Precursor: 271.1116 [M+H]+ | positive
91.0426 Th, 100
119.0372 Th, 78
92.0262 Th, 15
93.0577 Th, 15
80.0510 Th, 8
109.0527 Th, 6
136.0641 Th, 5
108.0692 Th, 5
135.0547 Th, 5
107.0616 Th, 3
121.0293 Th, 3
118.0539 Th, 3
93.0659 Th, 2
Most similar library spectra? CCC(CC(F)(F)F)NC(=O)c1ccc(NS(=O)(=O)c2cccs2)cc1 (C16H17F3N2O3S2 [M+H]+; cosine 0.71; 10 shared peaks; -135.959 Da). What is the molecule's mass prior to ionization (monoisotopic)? 270.1038. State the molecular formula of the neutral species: C12H18N2O3S. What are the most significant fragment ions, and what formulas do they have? 119.0372 C7H5NO+; 93.0577 C6H7N+; 91.0426 C6H5N+. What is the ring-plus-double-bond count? 5. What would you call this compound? 4-methanesulfonamido-N-(2-methylpropyl)benzamide. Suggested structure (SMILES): CC(C)CNC(=O)c1ccc(NS(C)(=O)=O)cc1. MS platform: Bruker timsTOF Pro 2. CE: 60 eV. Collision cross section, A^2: 168.4.
